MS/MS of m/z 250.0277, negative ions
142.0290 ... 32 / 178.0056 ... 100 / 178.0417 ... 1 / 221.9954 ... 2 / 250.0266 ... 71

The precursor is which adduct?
[M-H]-
Which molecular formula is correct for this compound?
C12H10ClNO3
How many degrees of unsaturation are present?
8
Which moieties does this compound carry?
ester; aldehyde; benzene ring; indole; aryl chloride
Structural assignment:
c1(Cl)ccc2[nH]c(C(=O)OCC)c(C=O)c2c1
MS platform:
Orbitrap ID-X
Energy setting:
NCE 20/45/60 merged
